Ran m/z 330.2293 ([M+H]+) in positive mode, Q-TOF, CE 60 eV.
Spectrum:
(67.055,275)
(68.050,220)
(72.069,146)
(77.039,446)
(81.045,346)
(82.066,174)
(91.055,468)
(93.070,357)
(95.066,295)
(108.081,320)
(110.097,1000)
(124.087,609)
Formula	C18H27N5O
Smiles	c1(CN(C)C2CCN(C(=O)C3CCC(C4CC4)N3)C2)ncccn1
